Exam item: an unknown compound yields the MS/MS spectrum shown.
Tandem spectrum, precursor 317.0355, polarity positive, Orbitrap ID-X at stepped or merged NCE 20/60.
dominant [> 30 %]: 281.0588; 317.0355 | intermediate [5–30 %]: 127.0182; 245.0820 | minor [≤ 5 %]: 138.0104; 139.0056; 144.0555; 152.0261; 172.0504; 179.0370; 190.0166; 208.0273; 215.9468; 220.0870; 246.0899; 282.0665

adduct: [M+H]+
formula: C15H10Cl2N4
smiles: Clc1cccc(Nc2nccc(-c3ccnc(Cl)c3)n2)c1
name: N-(3-chlorophenyl)-4-(2-chloropyridin-4-yl)pyrimidin-2-amine
